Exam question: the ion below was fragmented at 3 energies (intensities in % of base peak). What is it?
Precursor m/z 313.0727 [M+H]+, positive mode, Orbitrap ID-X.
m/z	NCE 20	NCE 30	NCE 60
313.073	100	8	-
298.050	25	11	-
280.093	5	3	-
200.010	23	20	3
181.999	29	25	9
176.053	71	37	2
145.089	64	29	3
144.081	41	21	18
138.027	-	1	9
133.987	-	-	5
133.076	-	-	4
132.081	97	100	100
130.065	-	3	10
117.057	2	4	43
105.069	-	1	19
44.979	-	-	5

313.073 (C13H12F3N4S+) dominates at low energy and 132.081 (C9H10N+) at high energy.
Question: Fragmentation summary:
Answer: 298.050 C12H9F3N4S+; 181.999 C4H3F3N3S+; 176.053 C10H10NS+; 144.081 C10H10N+; 132.081 C9H10N+; 130.065 C9H8N+; 105.069 C8H9+
Question: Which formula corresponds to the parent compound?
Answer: C13H11F3N4S
Question: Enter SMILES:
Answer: Cc1ccc(C2=Nn3c(nnc3C(F)(F)F)SC2)c(C)c1
